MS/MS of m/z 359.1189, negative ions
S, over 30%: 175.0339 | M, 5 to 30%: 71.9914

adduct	[M-H]-
neutral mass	360.1256
candidate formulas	C17H20N4O3S (+1.6 ppm), C15H27Cl2FO4 (-2.4 ppm), C15H19F3N4OS (+8.4 ppm), C12H18F2N8OS (-8.5 ppm); 98 CHNOPSFCl formulas within 10 ppm
formula	C17H20N4O3S
precursor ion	C17H19N4O3S-
smiles	COC(=O)N1CCC(NC(=O)Nc2nc(-c3ccccc3)cs2)CC1
instrument	Bruker timsTOF Pro 2
collision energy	40 eV
ccs	198.1
